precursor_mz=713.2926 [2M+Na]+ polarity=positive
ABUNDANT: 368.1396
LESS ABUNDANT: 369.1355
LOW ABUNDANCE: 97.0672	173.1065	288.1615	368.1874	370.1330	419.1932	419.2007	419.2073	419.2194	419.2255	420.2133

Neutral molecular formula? C18H23N3O2S. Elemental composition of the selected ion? C36H46N6NaO4S2+. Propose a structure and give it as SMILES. CSC1(CNC(=O)c2cc(C)n(-c3ccccc3)n2)CCOCC1. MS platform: Bruker timsTOF Pro 2. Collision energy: 60 eV. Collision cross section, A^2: 262.6.
